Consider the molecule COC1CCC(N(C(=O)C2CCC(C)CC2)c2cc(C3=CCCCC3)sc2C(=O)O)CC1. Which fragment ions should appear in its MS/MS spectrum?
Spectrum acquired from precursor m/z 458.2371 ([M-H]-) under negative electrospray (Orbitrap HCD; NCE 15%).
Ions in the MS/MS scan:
dominant (above 30% of base peak): 414.245; 290.157
minor (below 5%): 458.235
